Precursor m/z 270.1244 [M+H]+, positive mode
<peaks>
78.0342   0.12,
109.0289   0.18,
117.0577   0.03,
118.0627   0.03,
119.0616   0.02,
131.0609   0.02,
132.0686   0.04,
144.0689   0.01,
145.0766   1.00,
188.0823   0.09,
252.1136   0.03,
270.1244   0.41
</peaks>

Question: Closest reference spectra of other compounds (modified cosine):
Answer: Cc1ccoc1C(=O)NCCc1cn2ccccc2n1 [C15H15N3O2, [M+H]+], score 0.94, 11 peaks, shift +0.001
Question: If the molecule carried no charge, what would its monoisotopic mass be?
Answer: 269.1164
Question: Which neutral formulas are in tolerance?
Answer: C8H15N9S (0.0 ppm), C15H15N3O2 (+2.6 ppm), C12H19N3O2S (-9.9 ppm); 18 CHNOPSFCl formulas within 10 ppm
Question: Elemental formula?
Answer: C15H15N3O2
Question: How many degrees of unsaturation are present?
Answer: 10
Question: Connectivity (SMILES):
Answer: Cc1ccc(C(=O)NCCc2cn3ccccc3n2)o1
Question: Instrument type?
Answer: Bruker timsTOF Pro 2
Question: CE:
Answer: 20/40/60 eV combined
Question: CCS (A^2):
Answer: 162.4
